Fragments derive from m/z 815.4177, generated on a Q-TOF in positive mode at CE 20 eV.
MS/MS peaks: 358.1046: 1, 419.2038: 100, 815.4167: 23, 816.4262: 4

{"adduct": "[2M+Na]+", "formula": "C20H27F3N4O"}
